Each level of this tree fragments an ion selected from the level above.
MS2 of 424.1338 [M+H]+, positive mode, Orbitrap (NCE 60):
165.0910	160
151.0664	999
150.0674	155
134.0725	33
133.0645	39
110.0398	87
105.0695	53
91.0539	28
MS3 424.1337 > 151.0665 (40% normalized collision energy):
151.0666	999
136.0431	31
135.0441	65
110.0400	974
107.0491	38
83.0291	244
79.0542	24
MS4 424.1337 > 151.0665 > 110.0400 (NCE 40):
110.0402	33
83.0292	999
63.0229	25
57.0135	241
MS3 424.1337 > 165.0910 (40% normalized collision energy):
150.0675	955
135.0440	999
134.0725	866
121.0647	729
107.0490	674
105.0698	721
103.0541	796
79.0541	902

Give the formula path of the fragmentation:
C19H23FN3O5S+ -(C11H15NO5S)-> C8H8FN2+ -(C2H3N)-> C6H5FN+
C19H23FN3O5S+ -(C9H10FN3O3S)-> C10H13O2+
formula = C19H22FN3O5S
smiles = COc1ccc(CCNC(=O)CN2c3cc(F)ccc3N(C)S2(=O)=O)cc1OC
